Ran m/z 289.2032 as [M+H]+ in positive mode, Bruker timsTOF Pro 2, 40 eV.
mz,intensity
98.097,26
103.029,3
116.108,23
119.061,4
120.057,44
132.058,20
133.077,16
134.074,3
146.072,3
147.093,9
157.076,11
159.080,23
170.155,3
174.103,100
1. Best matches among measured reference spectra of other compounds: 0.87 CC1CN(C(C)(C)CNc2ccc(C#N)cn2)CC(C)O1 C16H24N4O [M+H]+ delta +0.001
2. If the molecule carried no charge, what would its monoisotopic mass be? 288.1950
3. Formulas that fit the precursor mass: C13H25FN4O2 (-0.8 ppm), C14H29N2O2P (-2.6 ppm), C16H24N4O (+3.2 ppm), C15H29ClN2O (-3.2 ppm); 9 CHNOPSFCl formulas within 10 ppm
4. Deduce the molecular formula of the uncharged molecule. C16H24N4O
5. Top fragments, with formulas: 174.103 C10H12N3+; 120.057 C6H6N3+; 98.097 C6H12N+
6. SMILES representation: CC1CN(C(C)(C)CNc2ncccc2C#N)CC(C)O1
7. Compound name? 2-{[2-(2,6-dimethylmorpholin-4-yl)-2-methylpropyl]amino}pyridine-3-carbonitrile
